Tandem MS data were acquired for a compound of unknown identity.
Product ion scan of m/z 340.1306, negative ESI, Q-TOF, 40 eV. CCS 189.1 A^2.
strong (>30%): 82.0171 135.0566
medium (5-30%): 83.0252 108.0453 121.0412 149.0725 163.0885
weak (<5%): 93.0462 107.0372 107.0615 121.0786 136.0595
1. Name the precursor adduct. [M-H]-
2. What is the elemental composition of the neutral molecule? C18H19N3O4
3. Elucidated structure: O=C(Cn1cnc(C2CCC2)cc1=O)NCc1ccc2c(c1)OCO2
